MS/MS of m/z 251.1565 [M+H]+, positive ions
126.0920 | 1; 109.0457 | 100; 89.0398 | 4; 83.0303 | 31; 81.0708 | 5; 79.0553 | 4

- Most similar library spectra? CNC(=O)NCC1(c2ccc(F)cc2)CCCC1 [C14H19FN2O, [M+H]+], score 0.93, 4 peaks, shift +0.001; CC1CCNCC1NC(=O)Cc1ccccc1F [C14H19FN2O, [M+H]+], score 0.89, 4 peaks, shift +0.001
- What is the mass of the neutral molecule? 250.1481
- Anyone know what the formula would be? C14H19FN2O
- Total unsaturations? 6
- Inferred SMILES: NC1CCCC(C(=O)NCc2cccc(F)c2)C1
- Instrument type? Bruker timsTOF Pro 2
- Energy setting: 60 eV
